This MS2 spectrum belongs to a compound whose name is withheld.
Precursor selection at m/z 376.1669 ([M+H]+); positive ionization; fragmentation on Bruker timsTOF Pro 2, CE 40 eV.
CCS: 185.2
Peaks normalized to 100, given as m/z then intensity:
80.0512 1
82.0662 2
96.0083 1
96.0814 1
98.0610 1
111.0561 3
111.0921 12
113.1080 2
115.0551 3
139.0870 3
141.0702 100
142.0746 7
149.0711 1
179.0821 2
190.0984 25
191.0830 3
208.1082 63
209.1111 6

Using [M+H]+, the arithmetic 376.1669 - 1.0073 gives 375.1596 Da for M.
My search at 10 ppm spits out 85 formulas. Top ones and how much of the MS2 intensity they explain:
C12H22FN9O2S -1.3 ppm, 100%
C13H26N7O2PS -2.7 ppm, 100%
C22H21N3O3 +3.6 ppm, 97%
C12H19F2N9O3 +4.6 ppm, 100%
Coverage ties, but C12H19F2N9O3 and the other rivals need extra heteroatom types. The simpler C22H21N3O3 is right (+3.6 ppm; RDBE 14).
Which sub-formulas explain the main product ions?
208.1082 C10H14N3O2+, loss of C12H8O
191.0830 C10H11N2O2+, loss of C12H11NO
190.0984 C10H12N3O+, loss of C12H10O2
141.0702 C11H9+, loss of C11H13N3O3
111.0921 C6H11N2+, loss of C16H11NO3
Bond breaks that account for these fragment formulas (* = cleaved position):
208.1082 *N1CC2CN(C(=O)c3ccon3)CC2C1
191.0830 *CC1CN(C(=O)c2ccon2)CC1C*
141.0702 *Cc1cccc2ccccc12
111.0921 *N1CC2CN(*)CC2C1
On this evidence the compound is 1-[(3aR,6aS)-5-(1,2-oxazole-3-carbonyl)-octahydropyrrolo[3,4-c]pyrrol-2-yl]-2-(naphthalen-1-yl)ethan-1-one (C22H21N3O3), SMILES C1C2CN(C(=O)Cc3cccc4ccccc34)CC2CN1C(=O)c1ccon1.
